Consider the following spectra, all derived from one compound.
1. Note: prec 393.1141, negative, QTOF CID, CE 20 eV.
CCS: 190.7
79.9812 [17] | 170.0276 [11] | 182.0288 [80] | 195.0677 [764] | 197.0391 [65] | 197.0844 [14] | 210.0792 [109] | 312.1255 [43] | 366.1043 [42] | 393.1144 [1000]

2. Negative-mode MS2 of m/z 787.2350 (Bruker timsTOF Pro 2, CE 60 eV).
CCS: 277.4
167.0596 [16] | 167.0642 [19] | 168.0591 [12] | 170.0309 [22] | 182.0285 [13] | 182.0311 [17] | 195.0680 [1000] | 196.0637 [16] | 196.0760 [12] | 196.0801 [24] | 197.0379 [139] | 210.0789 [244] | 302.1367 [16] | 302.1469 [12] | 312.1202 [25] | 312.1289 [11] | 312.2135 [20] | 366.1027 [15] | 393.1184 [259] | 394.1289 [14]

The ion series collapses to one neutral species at 394.1214 from 393.1141 as [M-H]-, 394.1211 from 787.2350 as [2M-H]-.
formula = C19H18N6O2S
fragments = from the [2M-H]- precursor, 210.0789 C11H8N5-, 197.0379 C8H9N2O2S-, 195.0680 C11H7N4-
smiles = c1cccc(-c2nnc3ccc(NCc4ccc(S(N)(=O)=O)cc4C)nn23)c1
